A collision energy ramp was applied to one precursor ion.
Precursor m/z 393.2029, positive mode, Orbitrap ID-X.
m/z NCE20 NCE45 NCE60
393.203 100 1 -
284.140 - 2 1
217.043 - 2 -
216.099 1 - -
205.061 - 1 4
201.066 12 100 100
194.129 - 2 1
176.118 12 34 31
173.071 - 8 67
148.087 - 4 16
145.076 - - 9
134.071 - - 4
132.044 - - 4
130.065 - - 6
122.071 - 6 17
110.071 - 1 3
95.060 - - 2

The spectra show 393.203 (C21H25N6O2+) as the strongest signal at low energy, with 201.066 (C11H9N2O2+) taking its place at high energy.
1. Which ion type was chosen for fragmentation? [M+H]+
2. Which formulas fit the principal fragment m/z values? 201.066 C11H9N2O2+; 176.118 C10H14N3+; 173.071 C10H9N2O+; 148.087 C8H10N3+; 122.071 C6H8N3+
3. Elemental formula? C21H24N6O2
4. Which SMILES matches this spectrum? Cc1ccc(N2CCCC(NC(=O)c3ccc(-n4c(C)c[nH]c4=O)cc3)C2)nn1
